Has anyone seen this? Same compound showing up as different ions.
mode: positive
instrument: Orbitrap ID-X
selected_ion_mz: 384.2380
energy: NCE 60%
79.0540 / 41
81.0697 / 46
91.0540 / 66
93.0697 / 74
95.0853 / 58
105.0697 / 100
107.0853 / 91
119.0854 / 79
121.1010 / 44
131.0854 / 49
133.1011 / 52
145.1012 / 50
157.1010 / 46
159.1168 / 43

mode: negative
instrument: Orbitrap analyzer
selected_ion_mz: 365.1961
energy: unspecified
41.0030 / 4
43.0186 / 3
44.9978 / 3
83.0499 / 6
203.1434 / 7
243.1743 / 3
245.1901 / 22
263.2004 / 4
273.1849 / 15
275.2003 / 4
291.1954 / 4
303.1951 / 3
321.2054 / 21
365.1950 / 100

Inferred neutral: 366.2042 from 384.2380 as [M+NH4]+, 366.2034 from 365.1961 as [M-H]-
1. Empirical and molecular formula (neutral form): C20H30O6
2. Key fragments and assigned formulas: from the [M+NH4]+ precursor, 119.0854 C9H11+; 107.0853 C8H11+; 105.0697 C8H9+; 93.0697 C7H9+; 91.0540 C7H7+
3. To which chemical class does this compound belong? Organoheterocyclic compounds > Dihydrofurans > Furanones
4. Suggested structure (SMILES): CC1CCC2(C)C(CC(O)C(O)C23CO3)C1(C)CCC1=CC(O)OC1=O
